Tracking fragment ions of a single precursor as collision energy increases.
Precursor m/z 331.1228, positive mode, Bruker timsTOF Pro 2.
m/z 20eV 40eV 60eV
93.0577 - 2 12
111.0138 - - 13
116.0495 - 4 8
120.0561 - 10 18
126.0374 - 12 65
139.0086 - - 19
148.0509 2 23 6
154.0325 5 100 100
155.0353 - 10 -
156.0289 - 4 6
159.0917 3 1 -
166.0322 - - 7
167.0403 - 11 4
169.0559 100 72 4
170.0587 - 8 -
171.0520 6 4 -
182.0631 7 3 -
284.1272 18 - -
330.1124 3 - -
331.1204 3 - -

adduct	[M+H]+
fragments	284.1272 C15H16N4O2+; 126.0374 C6H8NS+; 120.0561 C6H6N3+; 93.0577 C6H7N+
formula	C16H18N4O2S
smiles	c1cc(SC)cc(OC)c1NCc1cc(-c2cnn(C)c2)no1
